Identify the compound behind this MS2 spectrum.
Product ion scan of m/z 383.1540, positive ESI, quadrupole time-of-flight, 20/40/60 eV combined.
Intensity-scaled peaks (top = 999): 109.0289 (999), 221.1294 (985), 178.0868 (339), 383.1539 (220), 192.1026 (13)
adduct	[M+H]+
formula	C20H22N4O2S
groups	amide; tertiary amine; benzene ring; piperidine; furan
smiles	Cc1occc1C(=O)NC1CCN(Cc2nnc(-c3ccccc3)s2)CC1
name	2-methyl-N-{1-[(5-phenyl-1,3,4-thiadiazol-2-yl)methyl]piperidin-4-yl}furan-3-carboxamide
